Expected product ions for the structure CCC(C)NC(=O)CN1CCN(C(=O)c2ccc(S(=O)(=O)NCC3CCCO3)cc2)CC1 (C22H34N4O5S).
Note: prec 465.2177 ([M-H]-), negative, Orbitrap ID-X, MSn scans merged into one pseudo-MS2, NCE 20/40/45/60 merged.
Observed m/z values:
(41.998, 17) = CNO-
(63.962, 18) = O2S-
(92.051, 25) = C6H6N-
(135.056, 16) = C7H7N2O-
(155.118, 17) = C8H15N2O-
(198.161, 30) = C10H20N3O-
(240.070, 100) = C11H14NO3S-
(465.218, 72) = C22H33N4O5S-
